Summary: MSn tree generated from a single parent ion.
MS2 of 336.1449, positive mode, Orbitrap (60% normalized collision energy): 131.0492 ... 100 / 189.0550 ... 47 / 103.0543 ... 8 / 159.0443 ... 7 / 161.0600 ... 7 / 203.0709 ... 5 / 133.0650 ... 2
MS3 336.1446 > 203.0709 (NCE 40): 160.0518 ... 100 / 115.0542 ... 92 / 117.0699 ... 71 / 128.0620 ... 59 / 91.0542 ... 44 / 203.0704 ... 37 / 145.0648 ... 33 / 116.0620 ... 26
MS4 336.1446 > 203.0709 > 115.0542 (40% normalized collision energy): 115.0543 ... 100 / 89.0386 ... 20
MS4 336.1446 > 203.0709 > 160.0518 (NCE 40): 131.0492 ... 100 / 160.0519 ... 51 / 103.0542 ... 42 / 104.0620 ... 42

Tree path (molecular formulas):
C17H22NO6+ -(C5H11NO3)-> C12H11O3+ -(C2H3O)-> C10H8O2+
{"adduct": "[M+NH4]+", "formula": "C17H18O6", "class": "Phenylpropanoids and polyketides / Coumarins and derivatives", "np_class": "Shikimates and Phenylpropanoids; Coumarins", "name": "Hainanmurpanin", "smiles": "COc1ccc2ccc(=O)oc2c1C(OC(C)=O)C(=O)C(C)C"}
